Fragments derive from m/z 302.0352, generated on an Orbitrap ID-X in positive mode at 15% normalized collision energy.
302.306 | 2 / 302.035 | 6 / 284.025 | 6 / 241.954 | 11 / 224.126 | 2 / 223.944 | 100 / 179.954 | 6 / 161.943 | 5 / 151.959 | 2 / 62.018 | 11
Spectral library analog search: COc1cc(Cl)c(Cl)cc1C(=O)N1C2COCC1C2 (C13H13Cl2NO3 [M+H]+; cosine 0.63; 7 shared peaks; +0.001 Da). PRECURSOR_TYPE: [M+H]+. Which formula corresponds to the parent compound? C13H13Cl2NO3. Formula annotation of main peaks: 284.025 C13H12Cl2NO2+, 223.944 C10H2Cl2O2+. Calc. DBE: 7.
